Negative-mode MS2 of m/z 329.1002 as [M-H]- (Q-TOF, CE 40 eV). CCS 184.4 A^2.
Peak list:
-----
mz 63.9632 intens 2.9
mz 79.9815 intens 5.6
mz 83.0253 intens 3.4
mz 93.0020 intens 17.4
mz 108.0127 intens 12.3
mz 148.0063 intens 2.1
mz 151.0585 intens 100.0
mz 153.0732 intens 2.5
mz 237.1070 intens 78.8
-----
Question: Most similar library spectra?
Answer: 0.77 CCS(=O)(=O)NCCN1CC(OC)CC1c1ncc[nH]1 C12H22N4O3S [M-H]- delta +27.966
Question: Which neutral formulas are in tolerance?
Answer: C14H19F5OS (-0.6 ppm), C14H22N2O3S2 (+0.9 ppm), C13H18N2O8 (+3.5 ppm), C11H15FN6O5 (-4.0 ppm), C12H13F3N6O2 (+6.9 ppm); 70 CHNOPSFCl formulas within 10 ppm
Question: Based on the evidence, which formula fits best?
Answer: C14H22N2O3S2
Question: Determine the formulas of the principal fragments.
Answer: 237.1070 C12H17N2OS-; 151.0585 C9H11S-; 93.0020 C2H5O2S-
Question: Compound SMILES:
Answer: CCS(=O)(=O)NCC(=O)NCc1cc2c(s1)CCCCC2
